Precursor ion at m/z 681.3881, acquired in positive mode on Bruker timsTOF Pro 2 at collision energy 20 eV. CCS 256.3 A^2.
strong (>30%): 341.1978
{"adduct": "[2M+H]+", "formula": "C19H24N4O2", "fragments": "341.1978 C19H25N4O2+", "rdbe": "10"}
